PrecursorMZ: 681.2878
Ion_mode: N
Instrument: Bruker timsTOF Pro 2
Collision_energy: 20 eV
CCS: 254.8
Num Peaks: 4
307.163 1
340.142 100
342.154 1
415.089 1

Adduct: [2M-H]-. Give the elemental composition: C17H19N5O3. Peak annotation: 340.142 C17H18N5O3-.
